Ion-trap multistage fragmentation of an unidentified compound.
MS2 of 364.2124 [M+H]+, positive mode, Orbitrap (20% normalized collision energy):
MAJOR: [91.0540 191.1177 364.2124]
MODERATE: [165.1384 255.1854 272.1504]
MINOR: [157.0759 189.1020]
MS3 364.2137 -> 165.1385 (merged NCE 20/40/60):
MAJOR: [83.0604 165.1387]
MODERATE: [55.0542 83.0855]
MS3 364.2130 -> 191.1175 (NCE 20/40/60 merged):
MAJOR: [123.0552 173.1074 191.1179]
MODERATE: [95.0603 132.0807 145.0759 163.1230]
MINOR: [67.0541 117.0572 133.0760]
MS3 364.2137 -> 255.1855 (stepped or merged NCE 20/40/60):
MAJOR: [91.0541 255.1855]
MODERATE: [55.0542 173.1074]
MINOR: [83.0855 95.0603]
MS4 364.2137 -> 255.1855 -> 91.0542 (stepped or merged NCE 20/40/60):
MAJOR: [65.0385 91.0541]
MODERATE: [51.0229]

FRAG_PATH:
C21H26N5O+ -(C11H9N3O)-> C10H17N2+
C21H26N5O+ -(C10H11N3)-> C11H15N2O+
1. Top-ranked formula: C21H25N5O
2. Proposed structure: Cn1cc(C(=O)Nc2cnn(Cc3ccccc3)c2)c(C2CCCCC2)n1
